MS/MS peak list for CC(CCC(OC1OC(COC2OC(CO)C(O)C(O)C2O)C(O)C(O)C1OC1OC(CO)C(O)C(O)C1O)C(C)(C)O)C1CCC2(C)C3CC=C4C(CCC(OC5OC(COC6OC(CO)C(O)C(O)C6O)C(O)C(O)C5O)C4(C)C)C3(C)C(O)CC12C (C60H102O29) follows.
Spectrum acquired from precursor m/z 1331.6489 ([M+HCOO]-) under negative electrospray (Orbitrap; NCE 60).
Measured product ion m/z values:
strong (>30%): 71.0134 [C3H3O2-] 101.0238 [C4H5O3-] 113.0241 [C5H5O3-] 89.0239 [C3H5O3-] 85.0292 [C4H5O2-] 73.0291 [C3H5O2-]
